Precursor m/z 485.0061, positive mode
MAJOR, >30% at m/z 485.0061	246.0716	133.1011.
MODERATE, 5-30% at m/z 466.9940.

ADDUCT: [M+H]+
FORMULA: C19H12Cl2F2N4O3S
PRECURSOR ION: C19H13Cl2F2N4O3S+
NAME: GCN2-IN-6
SMILES: Nc1ncc(C#Cc2c(F)ccc(NS(=O)(=O)c3cc(Cl)cc(CO)c3Cl)c2F)cn1
INSTRUMENT: Orbitrap ID-X
COLLISION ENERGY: NCE 20%
